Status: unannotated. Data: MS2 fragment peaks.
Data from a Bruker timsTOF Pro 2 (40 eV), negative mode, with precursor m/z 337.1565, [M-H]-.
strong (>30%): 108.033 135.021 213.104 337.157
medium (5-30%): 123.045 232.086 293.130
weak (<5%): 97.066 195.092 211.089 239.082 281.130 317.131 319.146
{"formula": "C20H22N2O3", "groups": "amide; benzene ring; pyridine", "smiles": "c1(NC(=O)C2CC3CCC2O3)ccc(Oc2cccc(C)c2C)nc1"}
